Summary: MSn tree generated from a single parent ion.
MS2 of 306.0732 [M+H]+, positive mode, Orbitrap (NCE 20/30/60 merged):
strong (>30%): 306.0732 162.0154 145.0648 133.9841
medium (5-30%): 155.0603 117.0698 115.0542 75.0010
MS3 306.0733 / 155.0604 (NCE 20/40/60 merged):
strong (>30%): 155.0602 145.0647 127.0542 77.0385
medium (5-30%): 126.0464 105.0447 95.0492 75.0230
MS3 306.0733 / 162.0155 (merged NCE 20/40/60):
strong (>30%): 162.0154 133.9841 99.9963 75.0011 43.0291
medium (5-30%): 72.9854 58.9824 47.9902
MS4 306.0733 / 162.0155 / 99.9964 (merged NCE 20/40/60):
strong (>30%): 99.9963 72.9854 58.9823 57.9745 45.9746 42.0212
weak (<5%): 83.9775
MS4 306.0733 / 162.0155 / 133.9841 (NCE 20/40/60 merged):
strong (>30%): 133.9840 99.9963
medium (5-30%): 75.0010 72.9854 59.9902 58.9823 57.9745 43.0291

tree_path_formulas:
C14H16N3OS2+, minus C10H8O gives C4H8N3S2+, minus C2H6S gives C2H2N3S+
C14H16N3OS2+, minus C10H8O gives C4H8N3S2+, minus C2H4 gives C2H4N3S2+
So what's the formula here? C14H15N3OS2. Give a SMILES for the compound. CCSc1nnc(NC(=O)C2CC2c2ccccc2)s1.
